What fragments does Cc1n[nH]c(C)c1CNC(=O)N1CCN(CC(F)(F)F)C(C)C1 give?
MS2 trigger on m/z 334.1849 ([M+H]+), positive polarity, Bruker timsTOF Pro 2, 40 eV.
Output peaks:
97.077;44%
109.077;100%
126.054;6%
140.068;2%
152.082;51%
167.080;3%
181.095;2%
183.111;10%
209.090;24%
Collision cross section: 179.8
